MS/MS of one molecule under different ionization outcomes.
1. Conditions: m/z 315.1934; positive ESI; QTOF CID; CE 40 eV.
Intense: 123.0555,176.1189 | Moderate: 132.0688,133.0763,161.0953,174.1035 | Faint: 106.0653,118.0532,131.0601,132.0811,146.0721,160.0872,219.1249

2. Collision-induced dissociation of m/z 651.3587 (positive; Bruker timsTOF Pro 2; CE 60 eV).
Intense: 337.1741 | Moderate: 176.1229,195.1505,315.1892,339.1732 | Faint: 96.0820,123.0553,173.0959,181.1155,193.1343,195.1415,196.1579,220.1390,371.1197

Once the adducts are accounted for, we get 314.1861 from 315.1934 as [M+H]+; 314.1847 from 651.3587 as [2M+Na]+.
Give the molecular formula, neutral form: C16H22N6O. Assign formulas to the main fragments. from the [2M+Na]+ precursor, 337.1741 C16H22N6NaO+, 123.0553 C6H7N2O+. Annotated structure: n1nc(C2CCCN2C(=O)c2cn(C)nc2C)ccc1N(C)C. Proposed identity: 6-[1-(1,3-dimethyl-1H-pyrazole-4-carbonyl)pyrrolidin-2-yl]-N,N-dimethylpyridazin-3-amine.
